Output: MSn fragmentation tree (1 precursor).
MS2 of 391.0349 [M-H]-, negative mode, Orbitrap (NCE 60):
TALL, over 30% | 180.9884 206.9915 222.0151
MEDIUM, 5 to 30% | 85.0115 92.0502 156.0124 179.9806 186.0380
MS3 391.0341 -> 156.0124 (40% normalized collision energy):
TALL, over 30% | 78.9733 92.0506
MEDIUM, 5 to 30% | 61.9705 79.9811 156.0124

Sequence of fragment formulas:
C18H16ClN2O2S2- -(C12H10ClNS)-> C6H6NO2S-
Formula: C18H17ClN2O2S2
Smiles: Cc1nc(-c2ccc(Cl)cc2)sc1CCNS(=O)(=O)c1ccccc1
